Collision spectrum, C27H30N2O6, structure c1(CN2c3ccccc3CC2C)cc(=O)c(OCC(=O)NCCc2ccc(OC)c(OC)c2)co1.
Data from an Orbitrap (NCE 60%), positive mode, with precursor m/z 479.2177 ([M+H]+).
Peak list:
mz,intensity
170.097,49
157.089,27
146.097,100
139.039,31
132.081,24
111.044,58
109.029,32
83.049,23
